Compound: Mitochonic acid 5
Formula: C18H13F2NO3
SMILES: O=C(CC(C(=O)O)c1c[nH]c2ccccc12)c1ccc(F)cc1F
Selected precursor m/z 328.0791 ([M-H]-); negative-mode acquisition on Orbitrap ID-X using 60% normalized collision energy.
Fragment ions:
116.0501 : 100% <C8H6N->
93.0141 : 32% <C6H2F->
113.0204 : 19% <C6H3F2->
142.0658 : 5% <C10H8N->
234.0716 : 4% <C16H9FN->
163.0195 : 3%
135.0247 : 2% <C8H4FO->
